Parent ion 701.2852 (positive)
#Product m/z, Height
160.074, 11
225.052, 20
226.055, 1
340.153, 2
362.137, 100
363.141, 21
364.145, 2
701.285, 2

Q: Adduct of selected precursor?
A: [2M+Na]+
Q: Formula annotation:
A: C20H21NO4
Q: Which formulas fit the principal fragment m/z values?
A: 362.137 C20H21NNaO4+; 225.052 C12H10NaO3+; 160.074 C8H11NNaO+
Q: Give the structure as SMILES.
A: COc1ccccc1N(C)C(=O)CC1(C(=O)O)Cc2ccccc2C1
Q: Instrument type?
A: Bruker timsTOF Pro 2
Q: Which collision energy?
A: stepped 20/40/60 eV
Q: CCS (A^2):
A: 265.6
